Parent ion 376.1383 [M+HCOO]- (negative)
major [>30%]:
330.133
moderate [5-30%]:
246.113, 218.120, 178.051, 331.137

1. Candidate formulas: C16H20F3NO3 (+1.7 ppm), C11H24ClF2N5S (-2.4 ppm), C18H21NO5 (-5.7 ppm), C9H23F2N7S2 (-7.1 ppm), C12H27Cl2N3O3 (-8.6 ppm); 49 CHNOPSFCl formulas within 10 ppm
2. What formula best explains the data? C16H20F3NO3
3. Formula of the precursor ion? C17H21F3NO5-
4. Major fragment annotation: 330.133 C16H19F3NO3-, 246.113 C14H16NO3-, 178.051 C9H8NO3-
5. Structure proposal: c1cc(CNC(=O)CC(F)(F)F)cc(OC2CCCC2)c1OC
6. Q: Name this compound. N-{[3-(cyclopentyloxy)-4-methoxyphenyl]methyl}-3,3,3-trifluoropropanamide
7. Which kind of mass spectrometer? Bruker timsTOF Pro 2
8. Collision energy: 20 eV
9. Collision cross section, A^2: 185.9
